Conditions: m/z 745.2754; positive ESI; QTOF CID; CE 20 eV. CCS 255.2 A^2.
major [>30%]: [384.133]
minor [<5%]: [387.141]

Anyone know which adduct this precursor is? [2M+Na]+. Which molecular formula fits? C21H19N3O3. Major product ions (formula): 384.133 C21H19N3NaO3+.
